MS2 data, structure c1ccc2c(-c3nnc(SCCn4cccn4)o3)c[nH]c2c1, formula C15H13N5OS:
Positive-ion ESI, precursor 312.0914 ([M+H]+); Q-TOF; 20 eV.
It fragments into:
102.001:100 312.092:83[C15H14N5OS+] 244.055:60[C12H10N3OS+] 95.061:44[C5H7N2+] 170.039:39 184.051:39[C10H6N3O+] 127.033:36[C5H7N2S+] 142.053:32 144.045:13 216.024:9[C10H6N3OS+] 201.049:3 202.056:3
Collision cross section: 173.2
